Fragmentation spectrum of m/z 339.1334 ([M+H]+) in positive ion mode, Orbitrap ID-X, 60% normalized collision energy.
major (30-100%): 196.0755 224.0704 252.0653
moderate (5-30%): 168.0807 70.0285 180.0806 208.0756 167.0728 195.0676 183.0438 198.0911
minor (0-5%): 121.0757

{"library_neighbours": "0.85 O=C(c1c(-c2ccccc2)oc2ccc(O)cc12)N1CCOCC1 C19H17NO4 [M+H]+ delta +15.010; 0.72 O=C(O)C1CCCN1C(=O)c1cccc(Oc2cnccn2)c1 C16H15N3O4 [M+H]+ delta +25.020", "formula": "C19H18N2O4", "precursor_ion": "C19H19N2O4+", "fragments": "252.0653 C15H10NO3+, 224.0704 C14H10NO2+, 196.0755 C13H10NO+", "groups": "amide, lactam, benzene ring, morpholine", "smiles": "CN1C(=O)c2ccccc2Oc2ccc(C(=O)N3CCOCC3)cc21"}
